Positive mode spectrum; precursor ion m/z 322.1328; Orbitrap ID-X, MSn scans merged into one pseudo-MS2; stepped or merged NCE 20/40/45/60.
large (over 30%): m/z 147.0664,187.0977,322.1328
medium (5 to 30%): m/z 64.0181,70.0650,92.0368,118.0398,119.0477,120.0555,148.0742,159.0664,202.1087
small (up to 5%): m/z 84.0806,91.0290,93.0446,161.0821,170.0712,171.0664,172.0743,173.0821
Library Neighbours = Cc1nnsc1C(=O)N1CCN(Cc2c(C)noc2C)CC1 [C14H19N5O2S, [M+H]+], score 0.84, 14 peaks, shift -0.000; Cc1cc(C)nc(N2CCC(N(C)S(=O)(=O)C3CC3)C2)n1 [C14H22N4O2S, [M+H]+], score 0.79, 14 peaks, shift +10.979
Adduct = [M+H]+
Neutral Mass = 321.1259
Candidate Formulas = C14H19N5O2S (-1.3 ppm), C11H17F2N5O4 (+2.1 ppm), C15H25Cl2NO2 (-2.2 ppm), C22H15N3 (-3.3 ppm), C11H20FN5O3S (-4.9 ppm); 22 CHNOPSFCl formulas within 5 ppm
Formula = C14H19N5O2S
Fragments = 187.0977 C10H11N4+; 147.0664 C7H7N4+; 118.0398 C6H4N3+
Diagnostic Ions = 70.0650 = pyrrolinium (proline/pyrrolidine immonium)
Smiles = CN(C1CCN(c2ncnc3[nH]ccc23)C1)S(=O)(=O)C1CC1
